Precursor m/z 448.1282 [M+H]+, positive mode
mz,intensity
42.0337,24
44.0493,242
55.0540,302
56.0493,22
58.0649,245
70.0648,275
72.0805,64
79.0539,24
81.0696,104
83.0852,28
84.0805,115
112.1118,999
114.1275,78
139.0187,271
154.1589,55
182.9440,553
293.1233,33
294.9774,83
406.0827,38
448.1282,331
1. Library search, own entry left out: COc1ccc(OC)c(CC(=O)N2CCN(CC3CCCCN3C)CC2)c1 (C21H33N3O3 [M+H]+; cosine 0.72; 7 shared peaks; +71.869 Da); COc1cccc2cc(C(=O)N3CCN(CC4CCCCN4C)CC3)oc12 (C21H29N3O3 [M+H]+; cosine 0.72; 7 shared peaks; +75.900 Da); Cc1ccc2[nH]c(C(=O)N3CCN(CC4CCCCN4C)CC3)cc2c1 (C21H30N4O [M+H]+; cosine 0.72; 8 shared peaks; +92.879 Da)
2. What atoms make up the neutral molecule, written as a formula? C23H27BrFNO2
3. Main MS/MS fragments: 182.9440 C7H4BrO+; 112.1118 C7H14N+; 55.0540 C4H7+
4. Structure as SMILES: C(CCCCCOc1ccc(C(=O)c2ccc(Br)cc2)c(F)c1)N(C)CC=C
5. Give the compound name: Ro 48-8071
6. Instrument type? Orbitrap ID-X
7. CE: merged NCE 20/45/60
